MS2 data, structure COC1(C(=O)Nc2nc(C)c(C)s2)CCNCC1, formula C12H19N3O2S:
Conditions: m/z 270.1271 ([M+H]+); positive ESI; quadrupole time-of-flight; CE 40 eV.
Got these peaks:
MZ|Intensity|ion
67.0424|0.022|C4H5N+
80.0498|0.062|C5H6N+
82.0656|0.129|C5H8N+
83.0495|0.205|C5H7O+
87.0267|0.100|
98.0607|0.039|C5H8NO+
110.0604|0.789|C6H8NO+
114.0374|0.117|C5H8NS+
129.0485|0.105|C5H9N2S+
141.0485|1.000|C6H9N2S+
153.0485|0.030|C7H9N2S+
155.0279|0.151|C6H7N2OS+
181.0797|0.071|C9H13N2S+
191.0642|0.046|C10H11N2S+
209.0746|0.219|C10H13N2OS+
